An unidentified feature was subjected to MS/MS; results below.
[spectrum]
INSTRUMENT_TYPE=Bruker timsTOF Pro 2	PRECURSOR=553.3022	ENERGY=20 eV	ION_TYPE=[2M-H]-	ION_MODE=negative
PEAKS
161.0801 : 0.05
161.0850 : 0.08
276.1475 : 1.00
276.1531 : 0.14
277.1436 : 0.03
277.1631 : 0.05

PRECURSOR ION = C26H37N10O4-
FORMULA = C13H19N5O2
GROUPS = carboxylic acid, pyrimidine
SMILES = CCCc1cc(N(CCC)CC(=O)O)n2ncnc2n1
NAME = 2-[propyl({5-propyl-[1,2,4]triazolo[1,5-a]pyrimidin-7-yl})amino]acetic acid
